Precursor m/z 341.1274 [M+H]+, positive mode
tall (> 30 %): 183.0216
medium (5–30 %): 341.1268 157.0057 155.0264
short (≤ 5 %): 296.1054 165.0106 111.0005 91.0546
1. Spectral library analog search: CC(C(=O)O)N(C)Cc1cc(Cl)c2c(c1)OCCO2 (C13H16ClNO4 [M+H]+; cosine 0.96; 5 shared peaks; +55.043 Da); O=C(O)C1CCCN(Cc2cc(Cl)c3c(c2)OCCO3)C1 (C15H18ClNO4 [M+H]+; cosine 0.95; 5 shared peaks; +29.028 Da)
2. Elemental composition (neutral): C16H21ClN2O4
3. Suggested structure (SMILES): COCC1(C(N)=O)CCCN1Cc1cc(Cl)c2c(c1)OCCO2
4. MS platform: Bruker timsTOF Pro 2
5. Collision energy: 20/40/60 eV combined
6. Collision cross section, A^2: 180.8
